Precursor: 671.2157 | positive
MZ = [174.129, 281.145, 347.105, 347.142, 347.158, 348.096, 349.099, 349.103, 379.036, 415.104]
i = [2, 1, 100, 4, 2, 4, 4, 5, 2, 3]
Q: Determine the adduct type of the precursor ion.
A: [2M+Na]+
Q: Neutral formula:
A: C15H20N2O4S
Q: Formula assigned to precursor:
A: C30H40N4NaO8S2+
Q: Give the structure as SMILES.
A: CC(=O)N1CCC(NS(=O)(=O)c2ccc3c(c2)CCO3)CC1
Q: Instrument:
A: Bruker timsTOF Pro 2
Q: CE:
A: 20/40/60 eV combined
Q: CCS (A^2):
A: 248.0
